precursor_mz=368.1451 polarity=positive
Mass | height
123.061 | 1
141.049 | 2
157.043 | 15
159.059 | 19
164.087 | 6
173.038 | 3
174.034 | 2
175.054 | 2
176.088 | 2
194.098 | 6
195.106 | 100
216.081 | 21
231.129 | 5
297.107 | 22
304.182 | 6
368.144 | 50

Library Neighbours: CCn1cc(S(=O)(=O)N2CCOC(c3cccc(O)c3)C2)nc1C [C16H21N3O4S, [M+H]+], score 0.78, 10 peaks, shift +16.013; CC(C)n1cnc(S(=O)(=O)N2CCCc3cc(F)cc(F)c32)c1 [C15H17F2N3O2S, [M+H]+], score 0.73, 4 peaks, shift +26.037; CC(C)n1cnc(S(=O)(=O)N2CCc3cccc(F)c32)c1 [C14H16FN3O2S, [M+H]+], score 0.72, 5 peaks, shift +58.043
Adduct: [M+H]+
Formula: C17H22FN3O3S
Precursor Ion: C17H23FN3O3S+
Fragments: 194.098 C11H13FNO+; 173.038 C6H9N2O2S+; 164.087 C10H11FN+; 157.043 C6H9N2OS+
Rdbe: 8
Name: 2-(4-fluoro-3-methylphenyl)-4-{[1-(propan-2-yl)-1H-imidazol-4-yl]sulfonyl}morpholine
Smiles: Cc1cc(C2CN(S(=O)(=O)c3cn(C(C)C)cn3)CCO2)ccc1F
Instrument: Bruker timsTOF Pro 2
Collision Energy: 20 eV
Ccs: 181.9
